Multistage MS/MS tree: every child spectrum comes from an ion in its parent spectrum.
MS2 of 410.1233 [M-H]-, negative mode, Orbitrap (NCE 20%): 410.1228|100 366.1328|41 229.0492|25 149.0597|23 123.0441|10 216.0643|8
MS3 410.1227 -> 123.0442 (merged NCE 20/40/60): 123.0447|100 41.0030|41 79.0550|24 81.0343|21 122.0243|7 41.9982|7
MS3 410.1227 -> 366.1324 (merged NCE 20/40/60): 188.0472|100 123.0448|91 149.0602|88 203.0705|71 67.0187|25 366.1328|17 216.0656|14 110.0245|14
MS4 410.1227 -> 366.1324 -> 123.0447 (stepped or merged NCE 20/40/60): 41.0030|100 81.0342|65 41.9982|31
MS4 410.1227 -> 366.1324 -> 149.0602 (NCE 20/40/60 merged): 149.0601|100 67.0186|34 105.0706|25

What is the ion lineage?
C22H20NO7- -(CO2)-> C21H20NO5- -(C12H11NO3)-> C9H9O2-
1. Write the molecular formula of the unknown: C22H21NO7
2. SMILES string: Cc1cc(O)c2c(C)c(CC(=O)NC(Cc3ccc(O)cc3)C(=O)O)c(=O)oc2c1
3. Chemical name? EiM07-29502
